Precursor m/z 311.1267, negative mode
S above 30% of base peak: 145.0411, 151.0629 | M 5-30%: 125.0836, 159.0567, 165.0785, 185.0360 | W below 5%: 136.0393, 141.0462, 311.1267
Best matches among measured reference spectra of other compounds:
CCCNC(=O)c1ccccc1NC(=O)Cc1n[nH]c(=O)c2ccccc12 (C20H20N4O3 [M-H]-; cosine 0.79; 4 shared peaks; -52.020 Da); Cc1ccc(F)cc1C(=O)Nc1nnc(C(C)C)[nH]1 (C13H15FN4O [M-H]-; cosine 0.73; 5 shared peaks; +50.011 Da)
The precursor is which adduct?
[M-H]-
So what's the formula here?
C15H16N6O2
Precursor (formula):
C15H15N6O2-
Groups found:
amide, benzene ring, pyrimidine
Propose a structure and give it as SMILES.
CC(C)c1nc(NC(=O)Cn2cnc3ccccc3c2=O)n[nH]1
Proposed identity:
N-(5-isopropyl-1H-1,2,4-triazol-3-yl)-2-(4-oxo-3(4H)-quinazolinyl)acetamide
MS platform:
Orbitrap ID-X
Energy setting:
45% (normalized)
